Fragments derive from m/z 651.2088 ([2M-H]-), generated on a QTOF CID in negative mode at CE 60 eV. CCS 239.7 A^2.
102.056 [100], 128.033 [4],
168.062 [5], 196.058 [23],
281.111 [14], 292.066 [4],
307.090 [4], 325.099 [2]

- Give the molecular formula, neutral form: C15H16F2N2O4
- Fragment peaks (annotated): 196.058 C10H8F2NO-; 102.056 C4H8NO2-
- Which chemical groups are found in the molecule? carboxylic acid, amide, lactam, benzene ring, aryl fluoride
- Which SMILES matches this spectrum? CC(C(=O)O)N(C)C(=O)C1CCN(c2cc(F)cc(F)c2)C1=O
